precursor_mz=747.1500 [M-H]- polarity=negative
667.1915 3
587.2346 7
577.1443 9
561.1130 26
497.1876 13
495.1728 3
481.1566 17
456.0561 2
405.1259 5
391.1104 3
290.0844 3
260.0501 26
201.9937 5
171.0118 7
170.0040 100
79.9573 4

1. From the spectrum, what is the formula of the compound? C37H36N2O9S3
2. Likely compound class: Phenylmethylamines
3. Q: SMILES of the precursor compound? CCN(Cc1cccc(S(=O)(=O)[O-])c1)c1ccc(C(=C2C=CC(=[N+](CC)Cc3cccc(S(=O)(=O)O)c3)C=C2)c2ccccc2S(=O)(=O)O)cc1
4. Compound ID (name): Brillant blue
5. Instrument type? Orbitrap ID-X
6. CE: NCE 45%
